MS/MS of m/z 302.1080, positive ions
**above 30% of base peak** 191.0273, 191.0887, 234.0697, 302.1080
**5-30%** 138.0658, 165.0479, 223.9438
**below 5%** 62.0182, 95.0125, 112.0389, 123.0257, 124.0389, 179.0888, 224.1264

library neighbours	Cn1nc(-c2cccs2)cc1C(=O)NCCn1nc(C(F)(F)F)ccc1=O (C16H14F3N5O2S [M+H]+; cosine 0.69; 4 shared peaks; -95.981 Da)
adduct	[M+H]+
neutral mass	301.0997
formula	C14H15N5OS
precursor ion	C14H16N5OS+
fragments	234.0697 C11H12N3OS+; 191.0273 C9H7N2OS+; 165.0479 C8H9N2S+
rdbe	10
smiles	c1ccn(-c2nc(C)c(C(=O)NCCn3cccn3)s2)c1
instrument	Orbitrap ID-X
collision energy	NCE 15
